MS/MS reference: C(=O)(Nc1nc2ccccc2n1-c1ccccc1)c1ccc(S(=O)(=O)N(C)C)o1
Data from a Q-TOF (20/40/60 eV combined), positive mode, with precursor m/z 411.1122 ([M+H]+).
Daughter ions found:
82.0659	9
110.0607	6
138.0558	3
202.0178	3
208.0880	6
209.0950	4
211.0880	5
220.0885	3
236.0829	12
246.1036	10
249.0907	11
256.0881	4
257.0952	4
274.0985	4
275.1057	2
302.0937	2
411.1147	100
